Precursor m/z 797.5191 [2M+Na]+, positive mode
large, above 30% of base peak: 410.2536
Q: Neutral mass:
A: 387.2634
Q: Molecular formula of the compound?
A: C21H33N5O2
Q: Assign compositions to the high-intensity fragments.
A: 410.2536 C21H33N5NaO2+
Q: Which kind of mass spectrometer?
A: Bruker timsTOF Pro 2
Q: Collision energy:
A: 40 eV
Q: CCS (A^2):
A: 285.4
